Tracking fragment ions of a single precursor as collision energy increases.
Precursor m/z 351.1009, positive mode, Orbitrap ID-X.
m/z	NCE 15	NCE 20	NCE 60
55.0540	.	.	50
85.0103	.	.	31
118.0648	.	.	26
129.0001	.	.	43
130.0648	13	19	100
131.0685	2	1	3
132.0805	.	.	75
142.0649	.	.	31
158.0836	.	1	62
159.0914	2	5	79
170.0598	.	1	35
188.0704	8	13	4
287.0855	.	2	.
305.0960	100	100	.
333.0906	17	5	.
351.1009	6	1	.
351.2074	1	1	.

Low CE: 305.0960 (C15H17N2O3S+) most intense. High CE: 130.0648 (C9H8N+) most intense.
{"adduct": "[M+H]+", "formula": "C16H18N2O5S", "smiles": "O=C(NC(Cc1c[nH]c2ccccc12)C(=O)O)C1CCS(=O)(=O)C1"}
